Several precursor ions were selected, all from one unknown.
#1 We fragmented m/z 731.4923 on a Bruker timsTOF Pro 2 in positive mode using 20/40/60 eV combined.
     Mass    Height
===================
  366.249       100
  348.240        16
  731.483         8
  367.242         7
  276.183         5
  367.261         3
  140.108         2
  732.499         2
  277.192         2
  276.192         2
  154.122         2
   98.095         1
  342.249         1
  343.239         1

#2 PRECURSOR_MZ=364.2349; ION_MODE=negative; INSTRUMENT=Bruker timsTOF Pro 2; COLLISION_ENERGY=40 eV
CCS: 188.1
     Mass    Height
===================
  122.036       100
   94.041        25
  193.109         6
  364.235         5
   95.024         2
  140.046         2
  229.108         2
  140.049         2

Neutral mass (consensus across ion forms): 365.2425 from 731.4923 as [2M+H]+; 365.2422 from 364.2349 as [M-H]-
{"formula": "C18H31N5O3", "fragments": "from the [2M+H]+ precursor, 366.249 C18H32N5O3+, 348.240 C18H30N5O2+, 276.183 C14H22N5O+", "smiles": "[nH]1cnnc1CCC(=O)N1CC(C)(C)OC2(CN(CC(C)(O)CC)C2)C1"}
